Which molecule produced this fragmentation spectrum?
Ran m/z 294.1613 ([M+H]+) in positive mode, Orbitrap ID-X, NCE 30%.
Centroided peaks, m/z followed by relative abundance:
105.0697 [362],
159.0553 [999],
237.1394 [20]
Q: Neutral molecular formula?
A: C18H19N3O
Q: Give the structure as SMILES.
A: Cc1cccc(CN(C)C(=O)c2cnn3ccc(C)cc23)c1
